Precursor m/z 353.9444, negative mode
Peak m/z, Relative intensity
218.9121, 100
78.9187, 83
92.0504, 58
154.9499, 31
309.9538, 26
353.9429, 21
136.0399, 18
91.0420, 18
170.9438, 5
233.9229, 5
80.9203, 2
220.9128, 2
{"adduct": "[M-H]-", "neutral_mass": "354.9514", "formula": "C13H10BrNO4S", "precursor_ion": "C13H9BrNO4S-", "neutral_losses": "CO2 (carbon dioxide) to 309.9538", "smiles": "S(=O)(=O)(Nc1cccc(C(=O)O)c1)c1ccc(Br)cc1", "name": "3-(4-bromobenzenesulfonamido)benzoic acid", "instrument": "Bruker timsTOF Pro 2", "collision_energy": "40 eV", "ccs": "168.8"}
